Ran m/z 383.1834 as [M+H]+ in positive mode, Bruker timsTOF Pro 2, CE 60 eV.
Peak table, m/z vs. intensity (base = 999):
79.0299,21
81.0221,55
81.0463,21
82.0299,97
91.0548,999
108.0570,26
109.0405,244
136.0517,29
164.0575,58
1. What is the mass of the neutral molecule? 382.1753
2. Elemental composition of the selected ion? C19H23N6O3+
3. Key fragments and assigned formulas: 164.0575 C6H6N5O+; 91.0548 C7H7+; 82.0299 C4H4NO+
4. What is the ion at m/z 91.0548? C7H7+
5. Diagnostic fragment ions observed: 91.0548 = benzyl/tropylium
6. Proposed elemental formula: C19H22N6O3
7. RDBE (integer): 12
8. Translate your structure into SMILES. C1CC(OCc2ccccc2)CCN1C(=O)Cn1nnc2c(cnn2C)c1=O
9. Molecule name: 3-{2-[4-(benzyloxy)piperidin-1-yl]-2-oxoethyl}-7-methyl-3H,4H,7H-pyrazolo[3,4-d][1,2,3]triazin-4-one
